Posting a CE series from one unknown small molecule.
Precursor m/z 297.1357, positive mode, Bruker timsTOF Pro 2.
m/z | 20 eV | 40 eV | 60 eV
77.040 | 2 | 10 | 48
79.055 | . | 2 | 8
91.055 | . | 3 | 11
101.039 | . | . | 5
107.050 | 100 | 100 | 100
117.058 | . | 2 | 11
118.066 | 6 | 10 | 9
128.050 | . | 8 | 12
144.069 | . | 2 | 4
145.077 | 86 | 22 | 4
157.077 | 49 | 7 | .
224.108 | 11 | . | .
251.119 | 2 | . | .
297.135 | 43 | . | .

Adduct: [M+H]+
Fragments: 107.050 C7H7O+, 91.055 C7H7+, 77.040 C6H5+
Formula: C16H16N4O2
Smiles: OCc1cn(-c2ccc(NCc3ccc(O)cc3)cc2)nn1
